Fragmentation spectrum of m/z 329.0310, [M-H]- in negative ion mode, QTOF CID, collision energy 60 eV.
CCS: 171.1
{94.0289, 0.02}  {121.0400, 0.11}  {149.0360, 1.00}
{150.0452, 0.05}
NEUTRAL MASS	330.0383
CANDIDATE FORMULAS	C14H10ClF3N2O2 (0.0 ppm), C11H13F3O6S (-0.7 ppm), C17H6N4O4 (-1.9 ppm), C10H8F6N4S (+2.7 ppm), C9H8ClFN8O3 (-2.8 ppm); 105 CHNOPSFCl formulas within 10 ppm
FORMULA	C14H10ClF3N2O2
SMILES	Cc1cc(NC(=O)c2cc(Cl)cc(C(F)(F)F)c2)c[nH]c1=O
